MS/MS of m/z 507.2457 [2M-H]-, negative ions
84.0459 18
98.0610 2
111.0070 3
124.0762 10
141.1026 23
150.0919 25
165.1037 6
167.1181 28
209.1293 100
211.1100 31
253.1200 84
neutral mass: 254.1267
formula: C12H18N2O4
fragments: 253.1200 C12H17N2O4-; 211.1100 C10H15N2O3-; 209.1293 C11H17N2O2-; 167.1181 C9H15N2O-; 150.0919 C9H12NO-; 141.1026 C7H13N2O-; 124.0762 C7H10NO-; 84.0459 C4H6NO-
smiles: CC(=O)NC1CCCN(C(=O)C2CC2C(=O)O)C1
instrument: Bruker timsTOF Pro 2
collision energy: 60 eV
ccs: 214.2
